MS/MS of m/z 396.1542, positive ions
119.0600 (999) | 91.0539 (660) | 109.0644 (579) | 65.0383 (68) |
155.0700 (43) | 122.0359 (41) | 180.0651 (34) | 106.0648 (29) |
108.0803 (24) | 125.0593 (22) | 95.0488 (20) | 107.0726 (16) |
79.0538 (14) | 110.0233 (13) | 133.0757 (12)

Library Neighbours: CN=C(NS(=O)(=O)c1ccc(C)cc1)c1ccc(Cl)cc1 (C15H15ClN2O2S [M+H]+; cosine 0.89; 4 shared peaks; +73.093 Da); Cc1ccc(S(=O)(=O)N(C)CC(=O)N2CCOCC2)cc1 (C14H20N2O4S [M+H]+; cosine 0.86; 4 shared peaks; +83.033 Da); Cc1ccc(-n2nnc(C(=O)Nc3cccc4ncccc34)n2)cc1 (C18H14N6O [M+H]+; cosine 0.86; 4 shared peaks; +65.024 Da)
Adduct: [M+H]+
Candidate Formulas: C11H19F2N9O5 (-2.0 ppm), C21H21N3O5 (-3.0 ppm), C17H31ClNO3PS (+4.7 ppm), C17H25N5O2S2 (+5.0 ppm); 68 CHNOPSFCl formulas within 5 ppm
Formula: C21H21N3O5
Precursor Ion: C21H22N3O5+
Smiles: COc1cc(NC(=O)c2nn(-c3ccc(C)cc3)c(=O)cc2OC)cc(OC)c1
Instrument: Orbitrap ID-X
Collision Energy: NCE 60%
